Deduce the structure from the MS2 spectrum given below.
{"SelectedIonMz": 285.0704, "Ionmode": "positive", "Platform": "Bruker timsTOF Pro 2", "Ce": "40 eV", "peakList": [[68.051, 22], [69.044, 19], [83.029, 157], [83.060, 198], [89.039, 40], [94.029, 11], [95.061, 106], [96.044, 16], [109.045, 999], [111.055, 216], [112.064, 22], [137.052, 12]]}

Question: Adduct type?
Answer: [M+H]+
Question: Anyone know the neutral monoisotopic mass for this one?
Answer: 284.0631
Question: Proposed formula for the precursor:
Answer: C12H14FN2O3S+
Question: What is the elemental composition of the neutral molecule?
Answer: C12H13FN2O3S
Question: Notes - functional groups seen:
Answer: sulfonamide, benzene ring, aryl fluoride
Question: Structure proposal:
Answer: Cc1cc(F)cc(S(=O)(=O)NCCc2cnoc2)c1
